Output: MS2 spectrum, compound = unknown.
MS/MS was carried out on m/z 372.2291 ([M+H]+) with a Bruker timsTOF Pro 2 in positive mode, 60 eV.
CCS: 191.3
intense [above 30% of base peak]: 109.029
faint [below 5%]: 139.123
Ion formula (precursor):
C21H30N3O3+
Neutral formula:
C21H29N3O3
Rings/DBs:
9
Resolved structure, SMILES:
Cc1occc1C(=O)N1CCCC(Cc2nc(C3CCCCCC3)no2)C1
Assigned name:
3-[(3-cycloheptyl-1,2,4-oxadiazol-5-yl)methyl]-1-(2-methylfuran-3-carbonyl)piperidine
